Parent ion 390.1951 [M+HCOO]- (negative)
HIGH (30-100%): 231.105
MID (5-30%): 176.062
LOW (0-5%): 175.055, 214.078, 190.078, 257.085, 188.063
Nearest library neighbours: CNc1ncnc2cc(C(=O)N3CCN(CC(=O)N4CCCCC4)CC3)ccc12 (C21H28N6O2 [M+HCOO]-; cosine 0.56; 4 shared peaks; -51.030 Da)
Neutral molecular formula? C18H24FN5O
Which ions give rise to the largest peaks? 231.105 C12H12FN4-, 214.078 C12H9FN3-, 176.062 C9H7FN3-
Write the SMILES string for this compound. C1CC(NC(=O)NC(C)(C)CC)Cn2c1nnc2-c1ccc(F)cc1
Instrument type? Bruker timsTOF Pro 2
Energy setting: 40 eV
Collision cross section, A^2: 196.8
